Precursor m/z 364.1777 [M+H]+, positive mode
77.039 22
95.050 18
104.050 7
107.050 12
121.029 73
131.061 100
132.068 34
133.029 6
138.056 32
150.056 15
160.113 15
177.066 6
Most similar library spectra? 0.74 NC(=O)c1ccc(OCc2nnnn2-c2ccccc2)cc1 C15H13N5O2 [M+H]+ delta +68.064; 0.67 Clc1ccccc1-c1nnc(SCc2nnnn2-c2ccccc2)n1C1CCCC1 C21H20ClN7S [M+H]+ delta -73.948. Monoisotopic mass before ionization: 363.1695. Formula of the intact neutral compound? C20H21N5O2. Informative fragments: 77.039 = phenyl. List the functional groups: amide; benzene ring. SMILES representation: O=C(NC1CCCC1)c1ccc(OCc2nnnn2-c2ccccc2)cc1. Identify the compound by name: N-cyclopentyl-4-[(1-phenyl-1H-1,2,3,4-tetrazol-5-yl)methoxy]benzamide. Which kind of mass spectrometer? Bruker timsTOF Pro 2. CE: 40 eV. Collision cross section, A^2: 200.6.
